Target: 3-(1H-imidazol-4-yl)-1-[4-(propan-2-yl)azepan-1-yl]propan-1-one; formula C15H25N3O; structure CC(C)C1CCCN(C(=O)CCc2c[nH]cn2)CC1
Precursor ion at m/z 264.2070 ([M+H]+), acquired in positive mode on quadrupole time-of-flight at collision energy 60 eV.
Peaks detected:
INTENSE (above 30% of base peak): 95.061; 81.045. MODERATE (5-30%): 68.050. FAINT (below 5%): 123.055.
